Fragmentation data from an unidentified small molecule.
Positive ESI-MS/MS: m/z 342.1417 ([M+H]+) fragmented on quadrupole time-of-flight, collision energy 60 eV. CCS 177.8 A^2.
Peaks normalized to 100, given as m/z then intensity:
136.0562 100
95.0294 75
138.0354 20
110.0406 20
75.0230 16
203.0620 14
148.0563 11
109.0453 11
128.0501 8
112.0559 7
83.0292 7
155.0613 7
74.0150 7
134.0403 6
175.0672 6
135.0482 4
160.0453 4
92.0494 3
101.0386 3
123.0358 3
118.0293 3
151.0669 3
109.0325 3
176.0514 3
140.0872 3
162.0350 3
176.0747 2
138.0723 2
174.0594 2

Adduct [M+H]+ -> M = 342.1417 - 1.0073 = 341.1344 Da
Even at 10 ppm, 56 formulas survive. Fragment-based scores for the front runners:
C19H17F2N3O +1.3 ppm, 100%
C16H18F3N3O2 -2.0 ppm, 100%
C17H22F2NO2P -3.5 ppm, 100%
C11H16FN9O3 -4.7 ppm, 100%
Fragment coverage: C19H17F2N3O equals C16H18F3N3O2. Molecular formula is C19H17F2N3O (+1.3 ppm, RDBE 12).
Major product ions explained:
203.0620 C11H8FN2O+, loss of C8H10FN
148.0563 C9H7FN+, loss of C10H11FN2O
138.0354 C7H5FNO+, loss of C12H13FN2
136.0562 C8H7FN+, loss of C11H11FN2O
112.0559 C6H7FN+, loss of C13H11FN2O
110.0406 C6H5FN+, loss of C13H13FN2O
109.0453 C7H6F+, loss of C12H12FN3O; fluorobenzyl
95.0294 C6H4F+, loss of C13H14FN3O
75.0230 C6H3+, loss of C13H15F2N3O
Fragment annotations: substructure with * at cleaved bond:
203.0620 *C(=O)c1cnn(-c2ccccc2F)c1C
138.0354 *C(=O)N(*)c1cccc(F)c1
136.0562 *N(CC)c1cccc(F)c1
112.0559 *N(*)c1cccc(F)c1
Verdict: N-ethyl-1-(2-fluorophenyl)-N-(3-fluorophenyl)-5-methyl-1H-pyrazole-4-carboxamide, formula C19H17F2N3O, SMILES CCN(C(=O)c1cnn(-c2ccccc2F)c1C)c1cccc(F)c1.
